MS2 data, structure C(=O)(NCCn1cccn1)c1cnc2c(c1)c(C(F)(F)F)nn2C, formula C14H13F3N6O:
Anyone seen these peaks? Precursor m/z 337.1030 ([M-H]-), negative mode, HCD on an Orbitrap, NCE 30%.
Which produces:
strong (>30%): 67.0296 200.0435
medium (5-30%): 218.0540 337.1028
weak (<5%): 41.9981 136.0511 269.0651
